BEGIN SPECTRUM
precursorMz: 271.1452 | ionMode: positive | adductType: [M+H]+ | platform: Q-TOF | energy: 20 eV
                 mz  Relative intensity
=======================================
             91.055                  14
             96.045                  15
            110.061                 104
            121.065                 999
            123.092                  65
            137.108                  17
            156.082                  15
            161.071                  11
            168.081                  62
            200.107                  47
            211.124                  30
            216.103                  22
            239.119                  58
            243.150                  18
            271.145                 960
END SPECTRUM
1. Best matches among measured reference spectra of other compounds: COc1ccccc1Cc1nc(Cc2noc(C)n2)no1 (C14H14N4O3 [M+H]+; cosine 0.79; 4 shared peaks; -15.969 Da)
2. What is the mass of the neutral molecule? 270.1368
3. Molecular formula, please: C16H18N2O2
4. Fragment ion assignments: 239.119 C15H15N2O+, 211.124 C14H15N2+, 123.092 C7H11N2+, 121.065 C8H9O+
5. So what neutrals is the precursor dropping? CH4O (methanol) to 239.119
6. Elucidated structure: CCN(C(=O)C(OC)c1ccccc1)c1cccnc1
